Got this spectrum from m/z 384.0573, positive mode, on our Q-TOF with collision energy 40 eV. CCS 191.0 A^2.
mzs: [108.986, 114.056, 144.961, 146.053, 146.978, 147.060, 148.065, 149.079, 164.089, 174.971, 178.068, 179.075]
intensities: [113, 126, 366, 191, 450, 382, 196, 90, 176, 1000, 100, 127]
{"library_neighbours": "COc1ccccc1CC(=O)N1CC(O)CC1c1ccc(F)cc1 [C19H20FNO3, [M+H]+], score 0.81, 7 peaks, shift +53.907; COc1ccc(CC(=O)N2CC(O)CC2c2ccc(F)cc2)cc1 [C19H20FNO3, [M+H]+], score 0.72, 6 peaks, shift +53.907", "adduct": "[M+H]+", "neutral_mass": "383.0491", "formula": "C18H16Cl2FNO3", "fragments": "174.971 C7H5Cl2O+, 147.060 C10H8F+, 144.961 C6H3Cl2+", "rdbe": "10", "smiles": "O=C(COc1ccc(Cl)c(Cl)c1)N1CC(O)CC1c1cccc(F)c1"}
